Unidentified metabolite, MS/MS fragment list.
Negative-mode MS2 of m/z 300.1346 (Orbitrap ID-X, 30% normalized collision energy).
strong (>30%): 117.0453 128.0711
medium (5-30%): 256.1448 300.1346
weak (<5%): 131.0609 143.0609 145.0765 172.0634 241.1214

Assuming [M-H]-, subtracting the adduct gives 300.1346 + 1.0073 = 301.1419 Da for the neutral.
The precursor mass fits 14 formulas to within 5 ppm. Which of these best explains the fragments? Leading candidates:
C10H20N7O2P +0.9 ppm, 92%
C16H19N3O3 -2.5 ppm, 100%
C9H16FN9O2 +2.6 ppm, 91%
C8H21ClFN7O2 -3.5 ppm, 64%
The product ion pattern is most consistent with C16H19N3O3 (mass error -2.5 ppm, RDBE 9).
Peak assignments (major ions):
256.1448 C15H18N3O-, loss of carbon dioxide (CO2)
172.0634 C10H8N2O-, loss of C6H10NO2
128.0711 C6H10NO2-, loss of C10H8N2O
117.0453 C7H5N2-, loss of C9H13NO3
With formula C16H19N3O3, the structure that explains the spectrum is CC(C(=O)N1CCC(C(=O)O)CC1)n1cnc2ccccc21.
